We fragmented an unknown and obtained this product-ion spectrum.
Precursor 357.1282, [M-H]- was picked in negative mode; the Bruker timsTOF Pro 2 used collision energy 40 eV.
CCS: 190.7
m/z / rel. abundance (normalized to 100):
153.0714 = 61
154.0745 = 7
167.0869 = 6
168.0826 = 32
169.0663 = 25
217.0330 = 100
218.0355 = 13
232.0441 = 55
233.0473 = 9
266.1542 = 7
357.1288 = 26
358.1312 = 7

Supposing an [M-H]- ion, M works out to 357.1282 + 1.0073 = 358.1355 Da.
10 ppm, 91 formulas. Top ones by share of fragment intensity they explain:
C19H22N2O3S +1.0 ppm, 98%
C9H20F2N8O3S +2.1 ppm, 98%
C11H26N4O5S2 +2.8 ppm, 98%
Tied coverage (C19H22N2O3S / C11H26N4O5S2). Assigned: C19H22N2O3S | +1.0 ppm | RDBE 10
Fragment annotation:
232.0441 C12H10NO2S-, loss of C7H11NO
217.0330 C12H9O2S-, loss of C7H12N2O
153.0714 C12H9-, loss of C7H12N2O3S
Output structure NC(=O)C1CCCCC1NS(=O)(=O)c1ccc(-c2ccccc2)cc1, formula C19H22N2O3S.
